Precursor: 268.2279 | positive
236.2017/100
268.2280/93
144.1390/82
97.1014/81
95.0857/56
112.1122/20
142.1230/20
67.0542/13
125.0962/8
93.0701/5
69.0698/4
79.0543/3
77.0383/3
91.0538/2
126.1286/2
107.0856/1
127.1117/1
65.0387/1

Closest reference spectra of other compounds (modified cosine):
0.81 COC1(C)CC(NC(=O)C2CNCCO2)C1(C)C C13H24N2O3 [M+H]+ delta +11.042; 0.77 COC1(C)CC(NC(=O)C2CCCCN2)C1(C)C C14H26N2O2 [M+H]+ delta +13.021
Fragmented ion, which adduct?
[M+H]+
Anyone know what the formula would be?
C16H29NO2
Which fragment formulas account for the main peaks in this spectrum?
236.2017 C15H26NO+; 144.1390 C8H18NO+; 112.1122 C7H14N+; 97.1014 C7H13+; 95.0857 C7H11+
SMILES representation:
COCCC1(CNC(=O)C2CCCCCC2)CCC1
MS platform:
Bruker timsTOF Pro 2
CE:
20/40/60 eV combined
Collision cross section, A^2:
167.2
